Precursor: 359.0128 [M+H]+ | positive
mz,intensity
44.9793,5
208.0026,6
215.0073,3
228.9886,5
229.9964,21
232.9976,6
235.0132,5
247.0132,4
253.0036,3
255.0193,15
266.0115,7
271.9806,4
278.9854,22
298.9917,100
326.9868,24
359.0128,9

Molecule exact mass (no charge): 358.0058
Formulas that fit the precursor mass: C14H9F3N2O2S2 (-0.6 ppm), C15H13F2O2PS2 (-2.1 ppm), C10H18Cl2F2O3S2 (+3.6 ppm), C14H13Cl2N2O3P (+4.0 ppm), C12F6N6O (+4.9 ppm); 81 CHNOPSFCl formulas within 5 ppm
Which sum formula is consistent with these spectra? C14H9F3N2O2S2
Which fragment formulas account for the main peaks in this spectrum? 326.9868 C13H6F3N2OS2+, 298.9917 C12H6F3N2S2+, 278.9854 C12H5F2N2S2+
Which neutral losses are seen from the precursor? CH4O (methanol) to 326.9868
Notes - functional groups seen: ester, methoxy, nitrile, thioether, pyridine, thiophene, trifluoromethyl
Structure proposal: COC(=O)c1cc(C(F)(F)F)nc(SCc2cccs2)c1C#N
MS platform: Orbitrap ID-X, MSn scans merged into one pseudo-MS2
Which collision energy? stepped or merged NCE 20/30/40/60
